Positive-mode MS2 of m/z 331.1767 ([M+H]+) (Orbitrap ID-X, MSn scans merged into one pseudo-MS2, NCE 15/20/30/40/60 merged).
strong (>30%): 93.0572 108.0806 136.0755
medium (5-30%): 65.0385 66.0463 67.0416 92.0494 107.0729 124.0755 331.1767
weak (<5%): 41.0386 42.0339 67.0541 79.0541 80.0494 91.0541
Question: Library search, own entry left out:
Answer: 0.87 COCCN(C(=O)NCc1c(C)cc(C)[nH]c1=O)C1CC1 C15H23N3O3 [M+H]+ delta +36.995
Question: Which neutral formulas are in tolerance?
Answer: C16H30Cl2F2 (+0.5 ppm), C17H22N4O3 (+0.7 ppm), C14H26ClF3N2O (+2.6 ppm), C16H26O7 (+4.8 ppm), C16H27ClN2O3 (-4.8 ppm); 21 CHNOPSFCl formulas within 5 ppm
Question: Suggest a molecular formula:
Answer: C17H22N4O3
Question: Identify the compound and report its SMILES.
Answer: C(NC(=O)c1n[nH]c2c1CC(C)OC2C)c1c(C)cc(C)[nH]c1=O
